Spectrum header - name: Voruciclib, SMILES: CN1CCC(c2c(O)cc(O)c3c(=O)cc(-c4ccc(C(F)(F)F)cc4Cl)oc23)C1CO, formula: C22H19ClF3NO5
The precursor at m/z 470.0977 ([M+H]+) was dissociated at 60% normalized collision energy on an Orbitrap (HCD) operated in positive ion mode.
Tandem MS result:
Ion m/z	INTENSITY
42.0339	4
44.0495	100
70.0651	28
82.0651	3
96.0808	15
97.0886	3
165.0184	5
177.0548	3
183.0290	4
187.0393	3
205.0499	5
206.9822	11
357.0135	6
369.0137	6
383.0295	6
409.0450	16
